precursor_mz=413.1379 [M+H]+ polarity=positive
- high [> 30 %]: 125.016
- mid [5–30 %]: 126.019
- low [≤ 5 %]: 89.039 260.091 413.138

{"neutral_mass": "412.1302", "candidate_formulas": "C21H21ClN4O3 (+1.0 ppm), C22H21F5S (+5.4 ppm), C18H21FN2O8 (+5.9 ppm), C25H21N2O2P (-8.3 ppm); 200 CHNOPSFCl formulas within 10 ppm", "formula": "C21H21ClN4O3", "fragments": "260.091 C12H12N4O3+; 125.016 C7H6Cl+", "diagnostic_ions": "125.016 = chlorobenzyl", "smiles": "CCCc1nc2c3cc(OC)c(OC)cc3n(Cc3ccc(Cl)cc3)c(=O)n2n1", "instrument": "Bruker timsTOF Pro 2", "collision_energy": "40 eV", "ccs": "202.7"}
